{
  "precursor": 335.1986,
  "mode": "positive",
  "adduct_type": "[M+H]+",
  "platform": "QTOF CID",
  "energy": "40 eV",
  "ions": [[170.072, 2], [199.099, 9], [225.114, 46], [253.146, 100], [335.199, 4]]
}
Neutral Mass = 334.1906
Precursor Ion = C19H23N6+
Fragments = 253.146 C15H17N4+, 225.114 C13H13N4+, 199.099 C11H11N4+
Formula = C19H22N6
Rdbe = 12
Groups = aniline nitrogen; pyridine; piperidine; pyrazole; pyrimidine
Smiles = Cc1cnn(C2CCCN(c3cc(C)nc(-c4ccncc4)n3)C2)c1
